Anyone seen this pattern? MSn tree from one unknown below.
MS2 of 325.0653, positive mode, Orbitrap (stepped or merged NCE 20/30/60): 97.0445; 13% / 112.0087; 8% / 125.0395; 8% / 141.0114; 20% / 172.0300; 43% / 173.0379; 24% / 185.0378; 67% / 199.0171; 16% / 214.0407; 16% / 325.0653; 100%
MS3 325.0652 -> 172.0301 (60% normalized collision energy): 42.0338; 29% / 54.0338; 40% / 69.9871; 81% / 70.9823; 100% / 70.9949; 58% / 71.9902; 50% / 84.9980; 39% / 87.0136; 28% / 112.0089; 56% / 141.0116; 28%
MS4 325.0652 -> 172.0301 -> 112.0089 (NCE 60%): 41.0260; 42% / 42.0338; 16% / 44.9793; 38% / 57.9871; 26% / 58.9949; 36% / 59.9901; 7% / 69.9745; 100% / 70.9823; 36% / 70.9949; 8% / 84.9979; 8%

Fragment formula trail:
C14H14FN2O4S+ -(C8H6FO2)-> C6H8N2O2S+ -(C2H4O2)-> C4H4N2S+
ADDUCT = [M+H]+
FORMULA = C14H13FN2O4S
SMILES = c1(NC(=O)COc2ccccc2F)nc(C)c(C(=O)OC)s1
